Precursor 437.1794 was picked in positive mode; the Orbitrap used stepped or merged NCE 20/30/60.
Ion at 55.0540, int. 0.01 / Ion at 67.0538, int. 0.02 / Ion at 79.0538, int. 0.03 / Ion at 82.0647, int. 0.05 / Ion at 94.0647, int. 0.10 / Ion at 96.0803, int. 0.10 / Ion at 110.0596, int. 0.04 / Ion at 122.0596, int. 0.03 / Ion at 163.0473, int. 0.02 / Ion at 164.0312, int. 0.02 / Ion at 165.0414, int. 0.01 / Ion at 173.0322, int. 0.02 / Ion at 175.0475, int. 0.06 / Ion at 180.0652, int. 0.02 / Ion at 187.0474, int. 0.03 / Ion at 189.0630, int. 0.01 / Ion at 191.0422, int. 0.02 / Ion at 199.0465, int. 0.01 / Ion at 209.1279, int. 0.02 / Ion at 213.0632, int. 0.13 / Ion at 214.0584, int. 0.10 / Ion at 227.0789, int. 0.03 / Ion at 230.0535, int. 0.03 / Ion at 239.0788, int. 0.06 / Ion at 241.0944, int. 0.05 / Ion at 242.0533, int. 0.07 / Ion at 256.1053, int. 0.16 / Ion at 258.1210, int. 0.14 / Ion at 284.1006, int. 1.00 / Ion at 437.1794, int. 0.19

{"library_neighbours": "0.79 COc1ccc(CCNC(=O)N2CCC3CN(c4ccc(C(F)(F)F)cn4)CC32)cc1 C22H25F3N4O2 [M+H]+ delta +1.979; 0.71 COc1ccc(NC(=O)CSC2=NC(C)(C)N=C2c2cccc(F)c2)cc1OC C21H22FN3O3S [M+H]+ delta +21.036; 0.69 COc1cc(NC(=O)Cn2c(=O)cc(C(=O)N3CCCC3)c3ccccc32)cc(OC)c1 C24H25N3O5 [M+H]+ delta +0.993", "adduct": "[M+H]+", "formula": "C21H23F3N4O3", "groups": "methoxy; urea; benzene ring; pyridine; pyrrolidine; trifluoromethyl", "smiles": "COc1cccc(NC(=O)N2CCC3CN(c4ccc(C(F)(F)F)cn4)CC32)c1OC"}
